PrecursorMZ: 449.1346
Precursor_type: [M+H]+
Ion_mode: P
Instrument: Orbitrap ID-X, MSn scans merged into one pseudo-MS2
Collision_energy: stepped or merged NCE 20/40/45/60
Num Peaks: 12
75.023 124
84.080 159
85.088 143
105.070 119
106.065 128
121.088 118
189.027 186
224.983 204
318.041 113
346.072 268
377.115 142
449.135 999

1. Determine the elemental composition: C19H23F3N2O5S
2. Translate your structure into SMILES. C1(=O)C(C)OC2(CC3CCC(C2)N3S(=O)(=O)c2ccc(OC(F)(F)F)cc2)CN1C
